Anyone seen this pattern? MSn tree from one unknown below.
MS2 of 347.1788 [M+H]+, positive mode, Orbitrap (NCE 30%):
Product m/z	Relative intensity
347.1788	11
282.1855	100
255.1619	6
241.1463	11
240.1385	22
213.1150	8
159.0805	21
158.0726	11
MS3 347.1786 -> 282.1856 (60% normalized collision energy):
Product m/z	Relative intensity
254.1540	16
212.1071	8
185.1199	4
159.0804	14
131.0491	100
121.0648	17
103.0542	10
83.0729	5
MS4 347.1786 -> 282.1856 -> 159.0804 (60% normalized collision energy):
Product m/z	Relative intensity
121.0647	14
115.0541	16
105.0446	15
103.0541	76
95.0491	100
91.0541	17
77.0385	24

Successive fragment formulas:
C19H27N2O2S+ -(H3NOS)-> C19H24NO+ -(C8H13N)-> C11H11O+
1. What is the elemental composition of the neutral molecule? C19H26N2O2S
2. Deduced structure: N=S1(=O)CCCC2(CCCN2C(=O)c2cccc(C3CCC3)c2)C1
